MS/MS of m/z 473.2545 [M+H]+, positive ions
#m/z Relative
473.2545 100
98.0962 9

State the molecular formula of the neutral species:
C28H32N4O3
Structure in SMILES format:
C1=CCOCc2cc(ccc2OCCN2CCCC2)Nc2nccc(n2)-c2cccc(c2)COC1
Can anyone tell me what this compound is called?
Pacritinib
Which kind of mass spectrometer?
Orbitrap ID-X
Which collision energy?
NCE 20%
